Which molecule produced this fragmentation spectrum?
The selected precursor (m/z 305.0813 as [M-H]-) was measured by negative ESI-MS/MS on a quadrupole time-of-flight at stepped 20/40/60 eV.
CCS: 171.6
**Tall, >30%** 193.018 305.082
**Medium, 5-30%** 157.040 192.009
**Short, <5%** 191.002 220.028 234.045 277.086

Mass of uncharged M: 306.0884. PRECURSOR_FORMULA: C14H14ClN4O2-. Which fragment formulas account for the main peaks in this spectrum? 277.086 C13H14ClN4O-, 234.045 C11H9ClN3O-, 193.018 C9H6ClN2O-, 157.040 C9H5N2O-. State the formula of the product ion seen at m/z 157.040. C9H5N2O-. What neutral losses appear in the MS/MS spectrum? CO (carbon monoxide) to 277.086. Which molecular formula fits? C14H15ClN4O2. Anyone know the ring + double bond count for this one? 9. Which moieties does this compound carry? lactam, tertiary amine, benzene ring, piperazine, pyrimidine, aryl chloride. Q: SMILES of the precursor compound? CC1CN(Cc2nc3ccc(Cl)cc3c(=O)[nH]2)CC(=O)N1.
